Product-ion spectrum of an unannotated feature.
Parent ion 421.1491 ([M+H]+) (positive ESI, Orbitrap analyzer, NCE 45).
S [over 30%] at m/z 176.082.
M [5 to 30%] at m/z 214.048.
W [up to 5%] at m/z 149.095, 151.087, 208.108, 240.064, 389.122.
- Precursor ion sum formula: C20H20F3N4O3+
- Fragment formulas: 214.048 C10H7F3NO+, 176.082 C9H10N3O+
- What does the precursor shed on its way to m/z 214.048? C10H13N3O2
- What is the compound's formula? C20H19F3N4O3
- how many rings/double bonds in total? 12
- Can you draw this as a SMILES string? COCCN(C)c1ccc(NC(=O)c2nc(-c3ccccc3)oc2C(F)(F)F)cn1
- Identified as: DGAT1-IN-3
